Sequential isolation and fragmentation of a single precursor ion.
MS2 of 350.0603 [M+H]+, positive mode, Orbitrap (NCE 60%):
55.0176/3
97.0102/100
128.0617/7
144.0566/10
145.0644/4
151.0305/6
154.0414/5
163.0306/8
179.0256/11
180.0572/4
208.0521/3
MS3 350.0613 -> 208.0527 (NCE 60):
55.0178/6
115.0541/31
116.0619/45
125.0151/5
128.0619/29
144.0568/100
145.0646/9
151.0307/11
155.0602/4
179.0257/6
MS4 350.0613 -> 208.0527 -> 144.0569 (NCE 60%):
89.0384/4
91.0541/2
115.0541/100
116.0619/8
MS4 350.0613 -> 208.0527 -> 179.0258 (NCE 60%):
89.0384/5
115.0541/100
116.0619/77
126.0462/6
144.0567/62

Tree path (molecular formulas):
C17H17ClNO3S+ -(C6H6O2S)-> C11H11ClNO+ -(CH3N)-> C10H8ClO+
- Anyone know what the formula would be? C17H16ClNO3S
- Candidate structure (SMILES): C(=O)(Cc1ccsc1)N1CC(C(=O)O)C(c2ccc(Cl)cc2)C1
- Compound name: (3S,4R)-4-(4-chlorophenyl)-1-[2-(thiophen-3-yl)acetyl]pyrrolidine-3-carboxylic acid
